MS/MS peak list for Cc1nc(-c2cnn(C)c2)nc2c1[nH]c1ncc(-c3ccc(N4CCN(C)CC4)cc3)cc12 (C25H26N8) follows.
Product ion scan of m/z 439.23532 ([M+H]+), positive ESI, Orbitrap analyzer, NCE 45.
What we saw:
s (above 30% of base peak): 439.23608; 382.17804; 70.06477; 58.06483
m (5-30%): 354.14682; 341.15091; 339.13531; 72.08041
